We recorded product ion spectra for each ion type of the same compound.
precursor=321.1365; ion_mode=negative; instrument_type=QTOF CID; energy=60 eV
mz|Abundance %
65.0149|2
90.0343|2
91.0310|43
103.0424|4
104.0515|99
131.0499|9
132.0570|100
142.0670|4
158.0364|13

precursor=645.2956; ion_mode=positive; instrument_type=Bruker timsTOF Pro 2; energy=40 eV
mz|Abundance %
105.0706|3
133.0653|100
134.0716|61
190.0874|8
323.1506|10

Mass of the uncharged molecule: 322.1438 from 321.1365 as [M-H]-; 322.1442 from 645.2956 as [2M+H]+.
FORMULA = C18H18N4O2
FRAGMENTS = from the [M-H]- precursor, 158.0364 C8H4N3O-, 132.0570 C7H6N3-, 131.0499 C9H7O-, 104.0515 C7H6N-, 103.0424 C7H5N-
SMILES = Cc1cccc(C)c1C(=O)NCC(=O)Nc1ccc2c[nH]nc2c1
